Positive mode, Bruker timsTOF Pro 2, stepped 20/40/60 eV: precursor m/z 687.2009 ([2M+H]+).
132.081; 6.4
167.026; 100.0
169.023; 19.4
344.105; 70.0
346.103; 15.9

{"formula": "C19H18ClNO3", "groups": "carboxylic acid, amide, benzene ring, aryl chloride", "smiles": "Cc1cc(Cl)c(C(=O)N2CCC(C(=O)O)c3ccccc32)cc1C", "name": "1-(2-chloro-4,5-dimethylbenzoyl)-1,2,3,4-tetrahydroquinoline-4-carboxylic acid"}
